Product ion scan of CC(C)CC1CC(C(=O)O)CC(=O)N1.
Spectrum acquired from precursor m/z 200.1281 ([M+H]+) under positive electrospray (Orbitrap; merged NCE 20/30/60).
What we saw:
200.1280 100 C10H18NO3+
182.1175 84 C10H16NO2+
165.0909 48 C10H13O2+
137.0959 29 C9H13O+
95.0852 32 C7H11+
69.0696 33 C5H9+
67.0539 41 C5H7+
55.0540 40 C4H7+
